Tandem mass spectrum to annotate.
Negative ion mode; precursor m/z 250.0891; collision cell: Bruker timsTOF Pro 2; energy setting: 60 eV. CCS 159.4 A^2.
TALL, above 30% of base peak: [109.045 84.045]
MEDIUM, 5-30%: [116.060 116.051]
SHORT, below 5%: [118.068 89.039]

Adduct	[M-H]-
Formula	C13H14FNO3
Smiles	O=C(O)C1(C(=O)NCCc2ccccc2F)CC1
